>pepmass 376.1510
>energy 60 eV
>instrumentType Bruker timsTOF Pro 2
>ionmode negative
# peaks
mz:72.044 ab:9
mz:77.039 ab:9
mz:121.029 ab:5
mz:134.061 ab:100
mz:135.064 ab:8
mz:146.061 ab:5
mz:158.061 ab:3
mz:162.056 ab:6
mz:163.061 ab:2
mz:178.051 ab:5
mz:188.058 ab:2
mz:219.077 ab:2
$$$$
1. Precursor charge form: [M-H]-
2. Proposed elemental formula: C18H23N3O6
3. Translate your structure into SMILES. CNC(=O)c1cccc(C(=O)N2CCOC(CN(CC(=O)O)C(C)=O)C2)c1
4. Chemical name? 2-[N-({4-[3-(methylcarbamoyl)benzoyl]morpholin-2-yl}methyl)acetamido]acetic acid
